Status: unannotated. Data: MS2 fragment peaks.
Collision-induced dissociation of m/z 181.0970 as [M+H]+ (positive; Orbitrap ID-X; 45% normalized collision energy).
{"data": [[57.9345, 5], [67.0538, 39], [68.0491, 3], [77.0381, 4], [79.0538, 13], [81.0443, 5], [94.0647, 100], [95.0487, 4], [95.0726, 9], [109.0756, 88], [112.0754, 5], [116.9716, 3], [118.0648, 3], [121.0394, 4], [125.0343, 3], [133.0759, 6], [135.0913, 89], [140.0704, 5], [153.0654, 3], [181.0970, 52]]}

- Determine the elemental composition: C9H12N2O2
- Canonical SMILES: Cc1nc2c([nH]1)CC(C(=O)O)CC2
